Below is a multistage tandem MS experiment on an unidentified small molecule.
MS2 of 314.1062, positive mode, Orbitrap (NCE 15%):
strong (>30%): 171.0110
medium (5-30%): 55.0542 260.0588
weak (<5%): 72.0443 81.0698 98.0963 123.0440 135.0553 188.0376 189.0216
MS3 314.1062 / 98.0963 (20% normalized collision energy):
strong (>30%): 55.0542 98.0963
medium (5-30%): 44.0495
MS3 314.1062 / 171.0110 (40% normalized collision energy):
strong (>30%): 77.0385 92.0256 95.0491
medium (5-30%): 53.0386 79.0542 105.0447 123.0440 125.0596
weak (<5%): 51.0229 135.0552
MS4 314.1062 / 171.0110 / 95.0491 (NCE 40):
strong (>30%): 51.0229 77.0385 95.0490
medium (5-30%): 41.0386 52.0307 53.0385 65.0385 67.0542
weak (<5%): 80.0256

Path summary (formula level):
C14H20NO5S+, minus C8H8O5S gives C6H12N+
C14H20NO5S+, minus C7H13NO2 gives C7H7O3S+, minus CO2S gives C6H7O+
ADDUCT	[M+H]+
FORMULA	C14H19NO5S
SMILES	COc1ccc(S(=O)(=O)NC(=O)C(C)OCC2CC2)cc1
